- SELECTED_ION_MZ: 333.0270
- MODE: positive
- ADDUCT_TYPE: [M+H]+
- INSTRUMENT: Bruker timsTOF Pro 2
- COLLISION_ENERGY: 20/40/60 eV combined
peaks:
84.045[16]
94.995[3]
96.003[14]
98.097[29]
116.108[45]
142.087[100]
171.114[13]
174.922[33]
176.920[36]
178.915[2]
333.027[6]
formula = C12H17BrN2O2S
smiles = CC1CN(C(=O)NCc2cc(Br)cs2)CC(C)O1
